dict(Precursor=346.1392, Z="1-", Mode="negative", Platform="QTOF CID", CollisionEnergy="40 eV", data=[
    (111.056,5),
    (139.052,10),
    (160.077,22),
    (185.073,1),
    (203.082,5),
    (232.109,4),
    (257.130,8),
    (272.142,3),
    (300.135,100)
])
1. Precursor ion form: [M+HCOO]-
2. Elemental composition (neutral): C16H19N3O3
3. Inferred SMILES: O=C(NC1CCCNC1=O)c1cccc(NC(=O)C2CC2)c1
